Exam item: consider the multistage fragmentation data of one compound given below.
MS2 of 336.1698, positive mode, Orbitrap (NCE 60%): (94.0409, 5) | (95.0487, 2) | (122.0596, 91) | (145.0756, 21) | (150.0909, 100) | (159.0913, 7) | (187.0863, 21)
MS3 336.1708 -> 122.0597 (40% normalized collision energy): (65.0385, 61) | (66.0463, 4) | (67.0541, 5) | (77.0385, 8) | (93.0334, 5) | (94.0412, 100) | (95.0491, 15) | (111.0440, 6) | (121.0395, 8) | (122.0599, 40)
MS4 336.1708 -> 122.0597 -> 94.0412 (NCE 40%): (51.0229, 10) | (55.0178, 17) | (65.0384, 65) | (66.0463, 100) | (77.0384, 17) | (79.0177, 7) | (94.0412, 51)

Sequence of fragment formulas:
C20H22N3O2+ -(C13H14N2O)-> C7H8NO+ -(CH2N)-> C6H6O+
Which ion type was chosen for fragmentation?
[M+H]+
Elemental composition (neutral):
C20H21N3O2
Top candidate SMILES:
CCOc1ccc(N2CC(c3nc4ccc(C)cc4[nH]3)CC2=O)cc1
